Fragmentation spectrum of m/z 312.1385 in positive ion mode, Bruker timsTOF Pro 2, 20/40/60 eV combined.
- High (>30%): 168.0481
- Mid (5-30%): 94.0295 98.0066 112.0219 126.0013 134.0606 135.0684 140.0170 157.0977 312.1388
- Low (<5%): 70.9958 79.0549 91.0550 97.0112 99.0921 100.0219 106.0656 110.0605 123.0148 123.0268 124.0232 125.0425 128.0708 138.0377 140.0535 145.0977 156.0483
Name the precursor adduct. [M+H]+
Best-fit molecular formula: C14H21N3O3S
Major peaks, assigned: 168.0481 C8H10NOS+; 157.0977 C7H13N2O2+; 140.0170 C6H6NOS+; 138.0377 C7H8NS+; 126.0013 C5H4NOS+; 112.0219 C5H6NS+; 98.0066 C4H4NS+; 94.0295 C5H4NO+
Predicted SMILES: C1(c2ncc(CN3CCN(C(=O)CO)CC3)s2)CCCO1
